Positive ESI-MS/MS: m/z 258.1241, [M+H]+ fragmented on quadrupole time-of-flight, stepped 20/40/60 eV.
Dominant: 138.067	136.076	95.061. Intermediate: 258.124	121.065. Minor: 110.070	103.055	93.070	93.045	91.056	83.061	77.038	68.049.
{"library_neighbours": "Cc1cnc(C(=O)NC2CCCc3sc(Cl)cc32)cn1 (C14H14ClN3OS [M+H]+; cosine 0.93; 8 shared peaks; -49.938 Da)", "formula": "C14H15N3O2", "precursor_ion": "C14H16N3O2+", "groups": "amide, furan", "smiles": "Cc1cnc(C(=O)NC2CCCc3occc32)cn1"}
